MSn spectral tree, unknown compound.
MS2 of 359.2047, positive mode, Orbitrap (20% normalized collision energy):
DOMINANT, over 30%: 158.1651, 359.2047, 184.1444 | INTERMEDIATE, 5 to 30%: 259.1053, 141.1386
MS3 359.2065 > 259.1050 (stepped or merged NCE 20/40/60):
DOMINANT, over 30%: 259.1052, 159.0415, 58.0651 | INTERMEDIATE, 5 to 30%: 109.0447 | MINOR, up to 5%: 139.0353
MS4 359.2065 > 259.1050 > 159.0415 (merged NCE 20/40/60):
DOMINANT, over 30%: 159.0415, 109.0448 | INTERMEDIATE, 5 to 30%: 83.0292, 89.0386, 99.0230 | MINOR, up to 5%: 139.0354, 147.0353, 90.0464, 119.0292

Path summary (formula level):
C17H26F3N4O+ -(C5H12N2)-> C12H14F3N2O+ -(C4H8N2O)-> C8H6F3+
Selected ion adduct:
[M+H]+
Based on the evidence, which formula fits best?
C17H25F3N4O
In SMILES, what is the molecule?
CC(CN1CCN(C)CC1)NC(=O)NCc1cccc(C(F)(F)F)c1
Identify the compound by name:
3-[1-(4-methylpiperazin-1-yl)propan-2-yl]-1-{[3-(trifluoromethyl)phenyl]methyl}urea
